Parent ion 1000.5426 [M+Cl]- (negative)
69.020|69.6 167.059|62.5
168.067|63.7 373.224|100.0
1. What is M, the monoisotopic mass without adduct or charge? 965.5725
2. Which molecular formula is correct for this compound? C52H79N5O12
3. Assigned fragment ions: 69.020 CHN4-
4. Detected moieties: lactone, lactam, ketone, alcohol, methoxy, piperidine
5. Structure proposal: COC1CC2CCC(C)C(O)(O2)C(=O)C(=O)N2CCCCC2C(=O)OC(C(C)CC2CCC(n3ncnn3)C(OC)C2)CC(=O)C(C)C=C(C)C(O)C(OC)C(=O)C(C)CC(C)C=CC=CC=C1C
6. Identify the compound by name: 42-(2-Tetrazolyl)rapamycin
7. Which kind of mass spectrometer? Orbitrap ID-X
8. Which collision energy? NCE 30
